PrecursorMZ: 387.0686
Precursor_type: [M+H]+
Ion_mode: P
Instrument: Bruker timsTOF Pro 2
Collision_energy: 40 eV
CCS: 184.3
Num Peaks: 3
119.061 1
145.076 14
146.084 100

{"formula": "C18H15ClN4O2S", "rdbe": "13", "smiles": "Cc1cccn2cc(CS(=O)Cc3noc(-c4ccc(Cl)cc4)n3)nc12"}
